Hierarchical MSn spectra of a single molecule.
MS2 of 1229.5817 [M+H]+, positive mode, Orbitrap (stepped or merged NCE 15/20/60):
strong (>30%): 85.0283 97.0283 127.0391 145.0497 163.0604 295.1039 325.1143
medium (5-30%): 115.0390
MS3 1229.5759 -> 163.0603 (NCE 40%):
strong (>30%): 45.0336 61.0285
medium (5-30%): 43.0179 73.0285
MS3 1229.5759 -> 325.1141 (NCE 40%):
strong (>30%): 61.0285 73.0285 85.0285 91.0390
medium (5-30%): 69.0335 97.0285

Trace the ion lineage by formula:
C56H93O29+ -(C50H82O24)-> C6H11O5+
C56H93O29+ -(C44H72O19)-> C12H21O10+
1. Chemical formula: C56H92O29
2. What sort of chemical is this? Steroids and steroid derivatives / Steroidal glycosides
3. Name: Digitonin
4. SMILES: C12CCC3C(CCC4(C)C3C(O)C3OC5(CCC(C)CO5)C(C)C34)C1(C)CC(O)C(OC1OC(CO)C(OC3OC(CO)C(O)C(OC4OCC(O)C(O)C4O)C3OC3OC(CO)C(O)C(OC4OC(CO)C(O)C(O)C4O)C3O)C(O)C1O)C2
5. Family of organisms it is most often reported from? Plantaginaceae
